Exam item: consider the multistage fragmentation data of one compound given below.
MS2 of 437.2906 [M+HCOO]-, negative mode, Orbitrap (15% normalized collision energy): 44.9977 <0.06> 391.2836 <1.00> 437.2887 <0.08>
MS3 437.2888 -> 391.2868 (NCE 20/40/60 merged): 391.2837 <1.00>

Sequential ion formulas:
C25H41O6- -(CH2O2)-> C24H39O4-
Formula	C24H40O4
Class	Bile acids, alcohols and derivatives
Np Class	Terpenoids; Steroids; Cholane steroids
Smiles	CC(CCC(=O)O)C1CCC2C3C(O)CC4CC(O)CCC4(C)C3CCC12C
